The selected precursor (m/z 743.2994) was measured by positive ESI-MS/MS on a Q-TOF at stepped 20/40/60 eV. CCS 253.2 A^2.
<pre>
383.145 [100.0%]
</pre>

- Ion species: [2M+Na]+
- Calc. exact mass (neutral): 360.1546
- So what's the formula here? C16H20N6O4
